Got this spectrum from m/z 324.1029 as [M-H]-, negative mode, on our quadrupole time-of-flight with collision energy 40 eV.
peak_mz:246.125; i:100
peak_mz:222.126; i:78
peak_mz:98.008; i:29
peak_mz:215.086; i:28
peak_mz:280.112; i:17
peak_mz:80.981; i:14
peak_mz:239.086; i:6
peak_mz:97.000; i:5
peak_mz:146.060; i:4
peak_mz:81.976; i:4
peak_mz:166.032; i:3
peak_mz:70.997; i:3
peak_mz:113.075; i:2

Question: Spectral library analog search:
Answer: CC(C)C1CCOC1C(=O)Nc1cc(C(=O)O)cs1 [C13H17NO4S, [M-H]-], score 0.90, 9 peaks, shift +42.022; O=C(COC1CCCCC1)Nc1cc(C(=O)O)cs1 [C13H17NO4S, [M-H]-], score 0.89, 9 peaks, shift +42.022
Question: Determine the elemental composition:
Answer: C14H19N3O4S
Question: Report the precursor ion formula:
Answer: C14H18N3O4S-
Question: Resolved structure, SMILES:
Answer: CN(C)C(=O)N1CCC(C(=O)Nc2cc(C(=O)O)cs2)CC1
